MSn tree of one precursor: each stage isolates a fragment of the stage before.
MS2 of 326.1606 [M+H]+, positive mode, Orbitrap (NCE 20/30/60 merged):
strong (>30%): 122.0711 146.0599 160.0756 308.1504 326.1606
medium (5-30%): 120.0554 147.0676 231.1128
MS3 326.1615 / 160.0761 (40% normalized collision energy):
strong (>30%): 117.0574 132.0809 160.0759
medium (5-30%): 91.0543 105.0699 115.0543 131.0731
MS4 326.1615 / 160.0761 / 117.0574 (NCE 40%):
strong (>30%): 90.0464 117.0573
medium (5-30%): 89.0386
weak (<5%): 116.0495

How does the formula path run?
C17H20N5O2+, minus C7H10N4O gives C10H10NO+, minus C2H3O gives C8H7N+
Formula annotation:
C17H19N5O2
SMILES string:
c1cn(C)c2cccc(OCC(=O)NCCNc3ncccn3)c12
